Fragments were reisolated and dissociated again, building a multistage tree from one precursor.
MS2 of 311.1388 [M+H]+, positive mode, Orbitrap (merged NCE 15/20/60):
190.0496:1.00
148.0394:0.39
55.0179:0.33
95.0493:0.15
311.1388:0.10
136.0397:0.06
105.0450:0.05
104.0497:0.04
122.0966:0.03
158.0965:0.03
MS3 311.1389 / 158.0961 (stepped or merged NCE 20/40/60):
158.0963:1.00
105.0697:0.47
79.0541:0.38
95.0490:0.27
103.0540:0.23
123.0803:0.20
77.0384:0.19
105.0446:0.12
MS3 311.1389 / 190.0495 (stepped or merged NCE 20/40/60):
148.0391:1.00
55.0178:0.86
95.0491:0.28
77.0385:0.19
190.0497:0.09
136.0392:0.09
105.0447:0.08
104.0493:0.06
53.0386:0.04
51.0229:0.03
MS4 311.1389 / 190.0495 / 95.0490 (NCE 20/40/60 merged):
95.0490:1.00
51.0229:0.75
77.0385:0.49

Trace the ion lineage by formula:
C18H19N2O3+, minus C7H7NO3 gives C11H12N+
C18H19N2O3+, minus C8H11N gives C10H8NO3+
FORMULA: C18H18N2O3
SMILES: Cc1cc(C)cc(NC(=O)CCn2c(=O)oc3ccccc32)c1
